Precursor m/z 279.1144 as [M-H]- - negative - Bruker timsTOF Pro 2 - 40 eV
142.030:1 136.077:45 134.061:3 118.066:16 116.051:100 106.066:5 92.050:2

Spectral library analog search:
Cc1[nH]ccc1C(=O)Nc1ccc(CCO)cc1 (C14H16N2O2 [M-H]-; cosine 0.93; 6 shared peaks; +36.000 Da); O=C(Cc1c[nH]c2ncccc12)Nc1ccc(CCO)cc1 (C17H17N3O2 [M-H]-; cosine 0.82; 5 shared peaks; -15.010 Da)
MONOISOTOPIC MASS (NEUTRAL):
280.1212
Formula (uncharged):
C17H16N2O2
Exam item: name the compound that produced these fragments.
N-[4-(2-hydroxyethyl)phenyl]-1H-indole-3-carboxamide
What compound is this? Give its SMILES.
O=C(Nc1ccc(CCO)cc1)c1c[nH]c2ccccc12
